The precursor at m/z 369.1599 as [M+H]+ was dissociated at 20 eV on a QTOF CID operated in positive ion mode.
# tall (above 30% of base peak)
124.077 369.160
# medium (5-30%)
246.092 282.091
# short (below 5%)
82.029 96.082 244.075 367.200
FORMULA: C16H24N4O4S
PRECURSOR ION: C16H25N4O4S+
SMILES: Cc1nn(Cc2ncoc2C(C)C)c(C)c1S(=O)(=O)N1CCOCC1
NAME: 4-[(3,5-dimethyl-1-{[5-(propan-2-yl)-1,3-oxazol-4-yl]methyl}-1H-pyrazol-4-yl)sulfonyl]morpholine
